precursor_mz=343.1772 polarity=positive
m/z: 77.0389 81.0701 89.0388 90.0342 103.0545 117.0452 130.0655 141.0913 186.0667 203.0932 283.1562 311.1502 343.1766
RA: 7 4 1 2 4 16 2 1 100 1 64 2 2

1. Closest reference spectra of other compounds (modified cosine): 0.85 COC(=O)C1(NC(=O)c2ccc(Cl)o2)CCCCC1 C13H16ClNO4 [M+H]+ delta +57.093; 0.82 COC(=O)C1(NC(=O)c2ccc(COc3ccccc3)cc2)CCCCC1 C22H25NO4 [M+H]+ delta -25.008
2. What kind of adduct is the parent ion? [M+H]+
3. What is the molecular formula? C18H22N4O3
4. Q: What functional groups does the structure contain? ester, amide, methoxy, benzene ring
5. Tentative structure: COC(=O)C1(NC(=O)c2nn(-c3ccccc3)nc2C)CCCCC1
6. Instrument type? Bruker timsTOF Pro 2
7. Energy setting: 20/40/60 eV combined
8. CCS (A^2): 182.8
